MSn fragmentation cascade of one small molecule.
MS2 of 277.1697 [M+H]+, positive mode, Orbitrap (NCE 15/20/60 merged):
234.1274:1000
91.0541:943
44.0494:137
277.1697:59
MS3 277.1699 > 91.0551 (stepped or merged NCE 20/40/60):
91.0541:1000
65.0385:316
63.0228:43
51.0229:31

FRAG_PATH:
C19H21N2+ -(C12H14N2)-> C7H7+
Determine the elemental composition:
C19H20N2
Name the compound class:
N-alkylindoles
Which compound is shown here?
Mebhydrolin
Suggested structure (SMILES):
n1(Cc2ccccc2)c2c(c3ccccc31)CN(C)CC2
